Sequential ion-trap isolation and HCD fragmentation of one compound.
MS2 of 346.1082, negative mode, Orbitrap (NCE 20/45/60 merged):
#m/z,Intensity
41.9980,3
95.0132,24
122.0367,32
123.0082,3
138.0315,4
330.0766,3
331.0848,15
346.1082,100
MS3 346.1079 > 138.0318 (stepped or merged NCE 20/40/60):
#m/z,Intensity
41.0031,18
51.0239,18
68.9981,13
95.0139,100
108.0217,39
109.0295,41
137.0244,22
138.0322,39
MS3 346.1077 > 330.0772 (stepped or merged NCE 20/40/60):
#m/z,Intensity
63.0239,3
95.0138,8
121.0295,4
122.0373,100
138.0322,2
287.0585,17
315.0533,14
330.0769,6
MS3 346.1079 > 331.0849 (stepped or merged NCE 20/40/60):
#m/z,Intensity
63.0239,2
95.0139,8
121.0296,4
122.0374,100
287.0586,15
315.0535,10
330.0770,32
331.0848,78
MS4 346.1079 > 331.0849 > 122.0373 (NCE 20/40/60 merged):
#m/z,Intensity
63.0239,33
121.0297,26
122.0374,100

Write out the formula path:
C21H16NO4- -(CH4)-> C20H12NO4-
C21H16NO4- -(CH3)-> C20H13NO4- -(C13H7NO2)-> C7H6O2-
ADDUCT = [M-H]-
FORMULA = C21H17NO4
SMILES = O(C)c1cc(OC)cc(C(=O)Nc2ccc3c(c2)oc2ccccc23)c1
NAME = N-dibenzofuran-3-yl-3,5-dimethoxybenzamide
